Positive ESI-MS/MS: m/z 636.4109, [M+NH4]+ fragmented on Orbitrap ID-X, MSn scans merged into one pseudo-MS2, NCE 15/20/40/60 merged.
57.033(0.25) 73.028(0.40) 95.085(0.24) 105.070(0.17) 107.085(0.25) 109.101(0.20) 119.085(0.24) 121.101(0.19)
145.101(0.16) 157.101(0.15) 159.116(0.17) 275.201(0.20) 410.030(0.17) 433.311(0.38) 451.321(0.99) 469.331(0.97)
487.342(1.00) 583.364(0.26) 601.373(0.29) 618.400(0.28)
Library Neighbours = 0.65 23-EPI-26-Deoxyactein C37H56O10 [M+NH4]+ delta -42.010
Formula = C35H54O9
Fragments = 601.373 C35H53O8+; 583.364 C35H51O7+; 487.342 C30H47O5+; 469.331 C30H45O4+; 451.321 C30H43O3+; 433.311 C30H41O2+; 107.085 C8H11+; 73.028 C3H5O2+
Rdbe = 9
Class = Lipids and lipid-like molecules > Steroids and steroid derivatives > Cycloartanols and derivatives
Np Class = Terpenoids > Triterpenoids > Cycloartane triterpenoids
Smiles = CC1CC2OC3(OC2C(C)(C)O)C1C1(C)CCC24CC25CCC(OC2OCC(O)C(O)C2O)C(C)(C)C5CC=C4C1(C)C3O
Reported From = Actaea simplex
